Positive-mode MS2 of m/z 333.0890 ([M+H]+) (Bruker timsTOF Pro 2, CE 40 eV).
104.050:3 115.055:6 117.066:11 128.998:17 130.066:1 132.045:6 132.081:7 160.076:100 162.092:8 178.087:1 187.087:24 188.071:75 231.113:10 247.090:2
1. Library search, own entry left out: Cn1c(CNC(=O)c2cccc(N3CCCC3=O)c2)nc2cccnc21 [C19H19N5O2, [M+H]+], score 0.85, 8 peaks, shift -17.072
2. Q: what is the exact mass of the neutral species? 332.0806
3. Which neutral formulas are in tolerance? C12H20F3O3PS (-1.7 ppm), C19H12F4O (-2.1 ppm), C14H15F3N2O2S (+3.3 ppm), C13H14F6O3 (-9.0 ppm), C9H18FN2O8P (+9.8 ppm); 91 CHNOPSFCl formulas within 10 ppm
4. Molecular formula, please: C14H15F3N2O2S
5. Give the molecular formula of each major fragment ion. 231.113 C13H15N2O2+, 188.071 C11H10NO2+, 187.087 C11H11N2O+, 160.076 C10H10NO+, 128.998 C3H4F3S+
6. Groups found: amide; lactam; thioether; benzene ring; trifluoromethyl
7. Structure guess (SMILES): O=C(NCCSC(F)(F)F)c1cccc(N2CCCC2=O)c1
